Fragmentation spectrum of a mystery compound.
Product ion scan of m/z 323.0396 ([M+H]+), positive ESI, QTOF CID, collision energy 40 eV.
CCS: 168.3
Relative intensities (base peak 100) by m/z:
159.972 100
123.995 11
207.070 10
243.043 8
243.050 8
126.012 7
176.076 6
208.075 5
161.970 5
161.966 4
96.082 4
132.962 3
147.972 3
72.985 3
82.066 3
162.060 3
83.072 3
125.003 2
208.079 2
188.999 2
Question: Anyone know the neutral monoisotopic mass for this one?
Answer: 322.0310
Question: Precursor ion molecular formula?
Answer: C12H17Cl2N2O2S+
Question: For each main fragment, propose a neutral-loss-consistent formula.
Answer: 176.076 C7H14NO2S+; 159.972 C6H4Cl2N+; 126.012 C6H5ClN+; 123.995 C6H3ClN+; 96.082 C6H10N+
Question: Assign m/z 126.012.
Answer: C6H5ClN+
Question: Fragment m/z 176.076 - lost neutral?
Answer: C5H3Cl2N
Question: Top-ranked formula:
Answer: C12H16Cl2N2O2S
Question: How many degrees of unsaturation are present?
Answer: 5
Question: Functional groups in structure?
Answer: tertiary amine; pyridine; piperidine; aryl chloride
Question: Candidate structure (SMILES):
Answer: CS(=O)(=O)C1CCCN(Cc2cncc(Cl)c2Cl)C1
